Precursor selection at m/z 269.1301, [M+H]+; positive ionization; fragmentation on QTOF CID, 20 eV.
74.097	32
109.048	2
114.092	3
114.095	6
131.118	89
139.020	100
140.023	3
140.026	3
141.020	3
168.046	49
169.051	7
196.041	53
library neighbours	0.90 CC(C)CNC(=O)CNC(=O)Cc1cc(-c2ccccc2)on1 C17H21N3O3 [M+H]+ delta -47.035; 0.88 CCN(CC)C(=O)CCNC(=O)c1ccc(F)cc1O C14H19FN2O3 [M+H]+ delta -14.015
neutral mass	268.1223
candidate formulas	C13H17FN2O3 (+1.9 ppm), C7H18FN6O2P (+5.7 ppm), C13H20N2O2S (-6.4 ppm), C13H17F5 (-8.3 ppm), C11H17ClN6 (+9.3 ppm); 20 CHNOPSFCl formulas within 10 ppm
formula	C13H17FN2O3
precursor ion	C13H18FN2O3+
groups	amide, phenol, benzene ring, aryl fluoride
smiles	CC(C)CNC(=O)CNC(=O)c1cc(F)ccc1O
